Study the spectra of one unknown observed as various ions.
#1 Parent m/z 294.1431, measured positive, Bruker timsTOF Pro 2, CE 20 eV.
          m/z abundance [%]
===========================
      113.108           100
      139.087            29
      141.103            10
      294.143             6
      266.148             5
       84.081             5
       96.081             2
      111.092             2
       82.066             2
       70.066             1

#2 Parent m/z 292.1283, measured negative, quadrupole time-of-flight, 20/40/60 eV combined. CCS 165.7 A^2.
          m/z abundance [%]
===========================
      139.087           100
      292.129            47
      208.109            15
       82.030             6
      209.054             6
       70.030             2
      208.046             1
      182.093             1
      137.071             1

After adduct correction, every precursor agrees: 293.1358 from 294.1431 as [M+H]+; 293.1356 from 292.1283 as [M-H]-.
{"formula": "C12H18F3N3O2", "fragments": "from the [M+H]+ precursor, 266.148 C11H19F3N3O+, 141.103 C7H13N2O+, 139.087 C7H11N2O+, 113.108 C6H13N2+, 84.081 C5H10N+", "smiles": "CC(CC(F)(F)F)NC(=O)N1CCN(C2CC2)C(=O)C1", "name": "4-cyclopropyl-3-oxo-N-(4,4,4-trifluorobutan-2-yl)piperazine-1-carboxamide"}
